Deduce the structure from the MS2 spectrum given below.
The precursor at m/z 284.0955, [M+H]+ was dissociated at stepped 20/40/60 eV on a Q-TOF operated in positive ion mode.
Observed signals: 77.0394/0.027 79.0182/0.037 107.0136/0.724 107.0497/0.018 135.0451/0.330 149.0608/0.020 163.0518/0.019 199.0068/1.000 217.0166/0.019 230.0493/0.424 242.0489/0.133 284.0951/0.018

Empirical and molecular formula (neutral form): C13H17NO4S
Molecular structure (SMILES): CN(C1CCC1)S(=O)(=O)c1cccc2c1OCCO2
Identify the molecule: N-cyclobutyl-N-methyl-2,3-dihydro-1,4-benzodioxine-5-sulfonamide
